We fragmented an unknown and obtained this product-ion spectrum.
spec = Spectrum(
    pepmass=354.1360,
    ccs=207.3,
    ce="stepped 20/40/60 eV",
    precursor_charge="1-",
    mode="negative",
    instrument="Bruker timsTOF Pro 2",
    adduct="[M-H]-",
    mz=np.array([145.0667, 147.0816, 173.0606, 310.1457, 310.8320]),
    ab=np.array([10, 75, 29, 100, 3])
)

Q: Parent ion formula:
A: C20H20NO5-
Q: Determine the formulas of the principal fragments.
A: 310.1457 C19H20NO3-, 173.0606 C11H9O2-, 147.0816 C10H11O-, 145.0667 C10H9O-
Q: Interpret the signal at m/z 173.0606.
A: C11H9O2-
Q: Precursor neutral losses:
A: CO2 (carbon dioxide) to 310.1457
Q: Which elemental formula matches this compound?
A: C20H21NO5
Q: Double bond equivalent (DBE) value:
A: 11
Q: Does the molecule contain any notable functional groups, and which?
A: carboxylic acid, amide, methoxy, benzene ring
Q: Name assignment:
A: 4-{[2-(3,4-dihydro-2H-1-benzopyran-4-yl)acetamido]methyl}-2-methoxybenzoic acid
Q: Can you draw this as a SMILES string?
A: COc1cc(CNC(=O)CC2CCOc3ccccc32)ccc1C(=O)O
